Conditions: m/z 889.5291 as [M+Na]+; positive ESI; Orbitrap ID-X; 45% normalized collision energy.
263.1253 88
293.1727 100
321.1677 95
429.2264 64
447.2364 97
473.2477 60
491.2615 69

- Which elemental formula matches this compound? C47H78O14
- Fragmentation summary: 447.2364 C23H36NaO7+, 321.1677 C16H26NaO5+, 293.1727 C15H26NaO4+, 263.1253 C13H20NaO4+
- Ring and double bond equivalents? 9
- Is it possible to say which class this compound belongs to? Fatty acids and conjugates
- Give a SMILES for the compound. COC1CCC(OC2CC(C3(C)CCC4(CC(O)C(C)C(C(C)C=C(C)C(=O)C(C)CC(C)C(=O)O)O4)O3)OC3(OC(C4OC(O)(CO)C(C)CC4C)CC3C)C2C)OC1C
- Name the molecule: Dianemycin
- Source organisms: Streptomyces bingchenggensis, Streptomyces nanchangensis, Streptomyces milbemycinicus
